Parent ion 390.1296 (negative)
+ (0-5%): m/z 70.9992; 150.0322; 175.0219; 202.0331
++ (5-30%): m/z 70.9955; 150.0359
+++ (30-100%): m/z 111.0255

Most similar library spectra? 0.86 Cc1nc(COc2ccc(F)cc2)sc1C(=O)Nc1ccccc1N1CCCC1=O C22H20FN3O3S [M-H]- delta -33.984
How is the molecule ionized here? [M-H]-
Composition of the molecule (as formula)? C19H22FN3O3S
How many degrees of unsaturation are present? 10
Structure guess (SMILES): Cc1nc(COc2ccc(F)cc2)sc1C(=O)NC1CCN(C(C)C)C1=O
Chemical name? 2-[(4-fluorophenoxy)methyl]-4-methyl-N-[2-oxo-1-(propan-2-yl)pyrrolidin-3-yl]-1,3-thiazole-5-carboxamide
Instrument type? Bruker timsTOF Pro 2
Energy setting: 40 eV
CCS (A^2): 201.7
